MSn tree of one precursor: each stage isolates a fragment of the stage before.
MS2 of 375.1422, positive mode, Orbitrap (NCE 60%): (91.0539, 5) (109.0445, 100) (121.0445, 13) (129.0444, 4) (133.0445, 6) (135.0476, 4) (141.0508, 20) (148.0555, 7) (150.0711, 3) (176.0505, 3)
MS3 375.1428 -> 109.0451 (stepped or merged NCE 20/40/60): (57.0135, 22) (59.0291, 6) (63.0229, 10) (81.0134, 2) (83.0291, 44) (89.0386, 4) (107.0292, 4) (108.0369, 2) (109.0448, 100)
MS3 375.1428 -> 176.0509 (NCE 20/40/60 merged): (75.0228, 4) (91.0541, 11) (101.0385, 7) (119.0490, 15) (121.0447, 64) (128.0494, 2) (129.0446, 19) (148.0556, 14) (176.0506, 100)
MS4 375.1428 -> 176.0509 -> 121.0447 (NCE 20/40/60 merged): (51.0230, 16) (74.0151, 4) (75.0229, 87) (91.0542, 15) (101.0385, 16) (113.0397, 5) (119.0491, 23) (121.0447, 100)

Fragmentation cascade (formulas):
C19H18F3N4O+ -(C12H12F2N4O)-> C7H6F+
C19H18F3N4O+ -(C9H11F2N3)-> C10H7FNO+ -(C2HNO)-> C8H6F+
1. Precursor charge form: [M+H]+
2. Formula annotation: C19H17F3N4O
3. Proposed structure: CC(c1ccc(F)c(F)c1)N(C)C(=O)c1cn(Cc2cccc(F)c2)nn1
